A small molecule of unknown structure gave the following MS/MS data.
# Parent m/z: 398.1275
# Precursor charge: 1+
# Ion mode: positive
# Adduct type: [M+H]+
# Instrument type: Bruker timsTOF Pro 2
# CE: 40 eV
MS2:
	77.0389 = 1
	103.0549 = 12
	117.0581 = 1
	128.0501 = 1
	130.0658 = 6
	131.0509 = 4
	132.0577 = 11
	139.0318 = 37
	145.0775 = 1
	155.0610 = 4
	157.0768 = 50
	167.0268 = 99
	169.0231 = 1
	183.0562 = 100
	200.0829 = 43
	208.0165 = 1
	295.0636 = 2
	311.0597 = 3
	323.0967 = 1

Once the [M+H]+ adduct is accounted for, M = 398.1275 - 1.0073 = 397.1202 Da.
Of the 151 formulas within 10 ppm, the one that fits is C21H20ClN3O3 (+2.3 ppm, RDBE 13).
Top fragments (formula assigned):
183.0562 C11H7N2O+, loss of C10H14ClNO2
167.0268 C9H8ClO+, loss of C12H13N3O2
157.0768 C10H9N2+, loss of C11H12ClNO3
155.0610 C10H7N2+, loss of C11H14ClNO3
139.0318 C8H8Cl+, loss of C13H13N3O3
130.0658 C9H8N+, loss of C12H13ClN2O3
103.0549 C8H7+, loss of C13H14ClN3O3
Substructures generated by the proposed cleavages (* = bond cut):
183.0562 *Cc1c(C(*)=O)cnn1-c1ccccc1
167.0268 *C1CCOc2c(Cl)cccc21
157.0768 *Cc1c(*)cnn1-c1ccccc1
155.0610 *Cc1c(*)cnn1-c1ccccc1
In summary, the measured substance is COCc1c(C(=O)NC2CCOc3c(Cl)cccc32)cnn1-c1ccccc1, of composition C21H20ClN3O3.
